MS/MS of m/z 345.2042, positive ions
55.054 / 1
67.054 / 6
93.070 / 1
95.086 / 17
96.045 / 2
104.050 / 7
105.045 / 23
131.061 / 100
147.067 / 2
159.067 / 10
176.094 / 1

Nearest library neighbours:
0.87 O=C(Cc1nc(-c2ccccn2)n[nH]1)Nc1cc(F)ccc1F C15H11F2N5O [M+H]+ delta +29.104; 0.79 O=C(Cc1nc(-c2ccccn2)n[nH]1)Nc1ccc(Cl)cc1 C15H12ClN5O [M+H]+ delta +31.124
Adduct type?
[M+H]+
Formulas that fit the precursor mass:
C9H26ClFN10O (+1.6 ppm), C17H24N6O2 (+2.5 ppm), C16H29ClN4O2 (-2.8 ppm), C11H26F2N6O4 (-4.2 ppm), C19H30F2OS (-4.7 ppm); 17 CHNOPSFCl formulas within 5 ppm
Deduce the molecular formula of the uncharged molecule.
C17H24N6O2
What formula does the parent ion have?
C17H25N6O2+
Main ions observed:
159.067 C8H7N4+; 105.045 C6H5N2+; 104.050 C7H6N+; 95.086 C7H11+; 67.054 C5H7+
Report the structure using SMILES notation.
COCCC1(NC(=O)NCc2nc(-c3ccccn3)n[nH]2)CCCC1
Instrument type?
Orbitrap ID-X
Collision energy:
NCE 60
